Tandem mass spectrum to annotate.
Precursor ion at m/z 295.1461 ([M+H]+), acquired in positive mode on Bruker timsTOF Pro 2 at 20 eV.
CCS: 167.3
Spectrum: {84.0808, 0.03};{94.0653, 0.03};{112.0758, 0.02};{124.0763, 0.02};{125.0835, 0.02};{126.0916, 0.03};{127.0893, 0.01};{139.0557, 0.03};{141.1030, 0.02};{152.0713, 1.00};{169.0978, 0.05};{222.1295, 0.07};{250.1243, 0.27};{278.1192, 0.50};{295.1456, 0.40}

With [M+H]+ as the ion type, we get M = 295.1461 - 1.0073 = 294.1388.
Formula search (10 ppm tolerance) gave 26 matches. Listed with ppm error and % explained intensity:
C8H19FN8OS +0.6 ppm, 96%
C15H19FN2O3 +2.9 ppm, 100%
C10H20ClFN6O +5.8 ppm, 96%
In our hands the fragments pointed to C15H19FN2O3: +2.9 ppm, RDBE 7.
Explaining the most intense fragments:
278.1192 C15H17FNO3+, loss of ammonia (H3N)
250.1243 C14H17FNO2+, loss of formamide (or NH3 + CO) (CH3NO)
222.1295 C13H17FNO+, loss of C2H3NO2
126.0916 C7H12NO+, loss of C8H8FNO2
94.0653 C6H8N+, loss of C9H12FNO3
Assign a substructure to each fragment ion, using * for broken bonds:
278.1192 *C(=O)C1CCCN(C(=O)COc2cc(F)ccc2C)C1
250.1243 *C1CCCN(C(=O)COc2cc(F)ccc2C)C1
126.0916 *CC(=O)N1CCCC(*)C1
Result: 1-[2-(5-fluoro-2-methylphenoxy)acetyl]piperidine-3-carboxamide | C15H19FN2O3 | Cc1ccc(F)cc1OCC(=O)N1CCCC(C(N)=O)C1
